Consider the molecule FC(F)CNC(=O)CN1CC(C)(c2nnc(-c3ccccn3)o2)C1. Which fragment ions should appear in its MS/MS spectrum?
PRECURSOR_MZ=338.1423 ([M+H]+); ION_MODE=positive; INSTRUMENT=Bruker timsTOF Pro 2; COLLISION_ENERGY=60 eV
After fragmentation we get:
# ProductMz intensity
78.034 1.00
94.047 0.06
105.045 0.11
117.058 0.94
130.066 0.55
131.073 0.66
160.087 0.16
188.082 0.21
